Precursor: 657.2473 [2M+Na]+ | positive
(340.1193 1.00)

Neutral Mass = 317.1297
Formula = C14H23NO5S
Instrument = Bruker timsTOF Pro 2
Collision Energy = 40 eV
Ccs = 234.7
